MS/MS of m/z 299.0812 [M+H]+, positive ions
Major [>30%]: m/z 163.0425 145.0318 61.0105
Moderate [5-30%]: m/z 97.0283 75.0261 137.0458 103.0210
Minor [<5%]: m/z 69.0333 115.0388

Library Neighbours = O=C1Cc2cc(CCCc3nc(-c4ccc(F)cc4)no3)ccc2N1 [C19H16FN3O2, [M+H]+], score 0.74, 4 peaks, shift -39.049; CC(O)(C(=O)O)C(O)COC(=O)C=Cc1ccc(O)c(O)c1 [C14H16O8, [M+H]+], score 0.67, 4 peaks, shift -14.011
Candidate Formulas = C12H20Cl2O4 (+0.2 ppm), C11H14N4O4S (+1.2 ppm), C9H16F2N4OS2 (+1.9 ppm); 27 CHNOPSFCl formulas within 5 ppm
Formula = C11H14N4O4S
Fragments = 163.0425 C6H11O3S+, 145.0318 C6H9O2S+, 61.0105 C2H5S+
Rdbe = 7
Class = 5-deoxyribonucleosides / 5-deoxy-5-thionucleosides
Name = 5'-Methylthioinosine
Smiles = CSCC1OC(n2cnc3c(=O)nc[nH]c32)C(O)C1O
Instrument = Orbitrap ID-X
Collision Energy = NCE 20%
